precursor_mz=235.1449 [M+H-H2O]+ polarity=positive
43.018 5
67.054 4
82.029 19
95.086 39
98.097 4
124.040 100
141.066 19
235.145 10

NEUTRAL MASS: 252.1474
CANDIDATE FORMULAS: C10H21FN2O4 (-1.4 ppm), C13H20N2O3 (+3.2 ppm), C11H25O4P (-3.4 ppm), C11H22F2N2S (+4.0 ppm), C12H25ClO3 (-4.1 ppm)
FORMULA: C13H20N2O3
FRAGMENTS: 141.066 C6H9N2O2+, 124.040 C6H6NO2+, 98.097 C6H12N+, 95.086 C7H11+, 82.029 C4H4NO+, 67.054 C5H7+, 43.018 C2H3O+
SMILES: Cc1onc(C)c1C(=O)NCC1(CO)CCCC1
INSTRUMENT: Orbitrap ID-X
COLLISION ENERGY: NCE 30
